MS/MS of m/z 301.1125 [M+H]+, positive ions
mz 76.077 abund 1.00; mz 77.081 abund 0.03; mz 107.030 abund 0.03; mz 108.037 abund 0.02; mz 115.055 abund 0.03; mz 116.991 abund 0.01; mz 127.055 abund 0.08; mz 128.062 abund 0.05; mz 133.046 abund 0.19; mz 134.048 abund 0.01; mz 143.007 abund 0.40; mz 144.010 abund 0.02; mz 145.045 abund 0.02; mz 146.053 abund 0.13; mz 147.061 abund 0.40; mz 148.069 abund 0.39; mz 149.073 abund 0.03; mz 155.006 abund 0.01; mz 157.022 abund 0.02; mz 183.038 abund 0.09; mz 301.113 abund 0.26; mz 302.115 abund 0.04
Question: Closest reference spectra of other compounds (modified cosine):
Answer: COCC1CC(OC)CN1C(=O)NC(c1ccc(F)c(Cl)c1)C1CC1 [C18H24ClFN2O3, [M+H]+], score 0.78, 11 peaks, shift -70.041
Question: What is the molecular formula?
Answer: C14H18ClFN2O2
Question: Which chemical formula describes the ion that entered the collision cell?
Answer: C14H19ClFN2O2+
Question: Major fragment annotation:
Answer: 147.061 C10H8F+; 143.007 C7H5ClF+; 76.077 C3H10NO+
Question: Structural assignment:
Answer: CN(CCO)C(=O)NC1CC(c2ccc(F)c(Cl)c2)C1
Question: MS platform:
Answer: Bruker timsTOF Pro 2
Question: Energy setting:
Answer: stepped 20/40/60 eV
Question: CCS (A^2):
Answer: 178.0
